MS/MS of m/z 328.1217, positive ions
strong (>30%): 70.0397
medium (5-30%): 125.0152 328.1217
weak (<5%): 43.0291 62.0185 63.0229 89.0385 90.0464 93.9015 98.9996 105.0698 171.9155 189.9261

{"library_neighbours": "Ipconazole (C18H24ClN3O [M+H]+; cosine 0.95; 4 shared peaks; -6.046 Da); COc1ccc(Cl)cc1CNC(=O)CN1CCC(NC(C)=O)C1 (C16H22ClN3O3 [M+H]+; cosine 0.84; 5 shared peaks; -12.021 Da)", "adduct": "[M+H]+", "candidate_formulas": "C18H18ClN3O (+1.8 ppm), C10H16F3N5O4 (-3.1 ppm), C16H14FN5O2 (+3.9 ppm), C12H19F2NO7 (+4.5 ppm); 24 CHNOPSFCl formulas within 5 ppm", "formula": "C18H18ClN3O", "precursor_ion": "C18H19ClN3O+", "class": "Phenylpropanoids and polyketides > Linear 1,3-diarylpropanoids", "smiles": "CC(O)(c1ccccc1)C(Cc1ccc(Cl)cc1)n1cncn1", "name": "Brassinazole", "instrument": "Orbitrap ID-X, MSn scans merged into one pseudo-MS2", "collision_energy": "stepped or merged NCE 15/20/30/40/60"}
